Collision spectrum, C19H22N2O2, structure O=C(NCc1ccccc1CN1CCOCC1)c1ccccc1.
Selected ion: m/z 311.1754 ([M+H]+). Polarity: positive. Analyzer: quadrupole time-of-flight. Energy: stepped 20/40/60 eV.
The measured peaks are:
abundant (>30%): 77.0389	105.0338	311.1756
less abundant (5-30%): 105.0703	118.0656	224.1071
low abundance (<5%): 190.1226
CCS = 173.1
